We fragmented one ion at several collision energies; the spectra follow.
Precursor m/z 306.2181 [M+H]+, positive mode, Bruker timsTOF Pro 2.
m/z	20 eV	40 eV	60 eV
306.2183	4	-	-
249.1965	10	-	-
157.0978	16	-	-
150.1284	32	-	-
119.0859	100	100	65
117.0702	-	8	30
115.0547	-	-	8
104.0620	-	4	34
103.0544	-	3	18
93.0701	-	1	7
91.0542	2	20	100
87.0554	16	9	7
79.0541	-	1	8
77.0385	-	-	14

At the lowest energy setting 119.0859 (C9H11+) is the base peak; at the highest, 91.0542 (C7H7+) is.
1. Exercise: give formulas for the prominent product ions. 157.0978 C7H13N2O2+; 150.1284 C10H16N+; 119.0859 C9H11+; 117.0702 C9H9+; 104.0620 C8H8+; 103.0544 C8H7+; 91.0542 C7H7+; 87.0554 C3H7N2O+
2. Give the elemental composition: C17H27N3O2
3. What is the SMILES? CCc1ccc(CN(C)C(=O)NCCNC(=O)C(C)C)cc1
4. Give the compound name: N-[2-({[(4-ethylphenyl)methyl](methyl)carbamoyl}amino)ethyl]-2-methylpropanamide
